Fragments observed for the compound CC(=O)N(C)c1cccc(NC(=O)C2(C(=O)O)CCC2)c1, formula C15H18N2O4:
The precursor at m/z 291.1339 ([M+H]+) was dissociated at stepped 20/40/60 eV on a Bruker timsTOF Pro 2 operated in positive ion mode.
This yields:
**Abundant (above 30% of base peak)** 165.1030 [C9H13N2O+] / 188.0585 [C10H8N2O2+] / 203.0823 [C11H11N2O2+] / 231.1136 [C13H15N2O2+] / 247.1448 [C14H19N2O2+] / 291.1353 [C15H19N2O4+]
**Less abundant (5-30%)** 77.0394 [C6H5+] / 106.0659 [C7H8N+] / 108.0687 / 123.0925 [C7H11N2+] / 130.0660 [C9H8N+] / 146.0606 [C9H8NO+] / 149.0719 [C8H9N2O+] / 159.0923 [C10H11N2+] / 160.0635 [C9H8N2O+] / 172.1003 [C11H12N2+] / 175.0881 [C10H11N2O+] / 185.0716 [C11H9N2O+] / 187.0505 [C10H7N2O2+] / 229.1341 [C14H17N2O+]
